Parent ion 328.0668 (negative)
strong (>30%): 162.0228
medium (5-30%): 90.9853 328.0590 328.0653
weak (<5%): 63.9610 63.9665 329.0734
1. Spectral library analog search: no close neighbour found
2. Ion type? [M-H]-
3. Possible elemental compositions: C11H17F2NO6S (-1.2 ppm), C14H16FNO5S (+2.3 ppm), C20H12ClN3 (+6.4 ppm), C18H16FNS2 (+9.9 ppm); 72 CHNOPSFCl formulas within 10 ppm
4. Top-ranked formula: C14H16FNO5S
5. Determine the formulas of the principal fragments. 162.0228 C5H8NO3S-, 90.9853 C2H3O2S-, 63.9610 O2S-
6. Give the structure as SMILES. O=C(O)C(CNC(=O)C1CCCS1(=O)=O)c1ccc(F)cc1
7. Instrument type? Bruker timsTOF Pro 2
8. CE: 20/40/60 eV combined
9. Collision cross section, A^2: 171.4
